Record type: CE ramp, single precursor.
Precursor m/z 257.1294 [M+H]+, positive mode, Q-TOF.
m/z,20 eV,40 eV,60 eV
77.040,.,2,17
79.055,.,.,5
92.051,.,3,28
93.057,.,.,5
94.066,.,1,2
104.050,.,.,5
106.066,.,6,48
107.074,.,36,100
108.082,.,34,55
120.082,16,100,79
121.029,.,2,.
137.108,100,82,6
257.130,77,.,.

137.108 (C8H13N2+) is most intense at low collision energy but is overtaken by 107.074 (C7H9N+) at high collision energy.
{"fragments": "137.108 C8H13N2+; 120.082 C8H10N+; 108.082 C7H10N+; 107.074 C7H9N+; 106.066 C7H8N+; 92.051 C6H6N+; 77.040 C6H5+", "formula": "C15H16N2O2", "smiles": "c1ccc(C(=O)NCCc2ccc(C)nc2)c(O)c1"}
